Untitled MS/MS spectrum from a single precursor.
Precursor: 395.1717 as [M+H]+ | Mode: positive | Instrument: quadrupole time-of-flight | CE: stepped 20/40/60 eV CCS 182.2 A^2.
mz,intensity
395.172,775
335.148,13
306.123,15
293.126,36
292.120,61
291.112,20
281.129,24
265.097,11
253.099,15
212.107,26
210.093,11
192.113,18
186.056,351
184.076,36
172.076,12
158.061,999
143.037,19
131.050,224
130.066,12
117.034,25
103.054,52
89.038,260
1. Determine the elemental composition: C21H22N4O4
2. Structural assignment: COCc1nnc(C23CCC2CCN3C(=O)c2cc3ccccc3c(=O)n2C)o1
